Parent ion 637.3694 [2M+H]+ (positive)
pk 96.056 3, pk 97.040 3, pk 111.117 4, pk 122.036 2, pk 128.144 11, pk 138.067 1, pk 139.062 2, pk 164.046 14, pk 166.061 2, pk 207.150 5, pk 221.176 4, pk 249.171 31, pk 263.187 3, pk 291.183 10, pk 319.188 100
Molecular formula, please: C15H22N6O2
Annotate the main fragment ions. 319.188 C15H23N6O2+; 128.144 C8H18N+; 111.117 C8H15+
SMILES: Cc1nc(Cn2cc(C(=O)NCC3(C)CCCCC3)nn2)no1
Name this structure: 1-[(5-methyl-1,2,4-oxadiazol-3-yl)methyl]-N-[(1-methylcyclohexyl)methyl]-1H-1,2,3-triazole-4-carboxamide
MS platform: Bruker timsTOF Pro 2
Collision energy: stepped 20/40/60 eV
CCS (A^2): 255.3
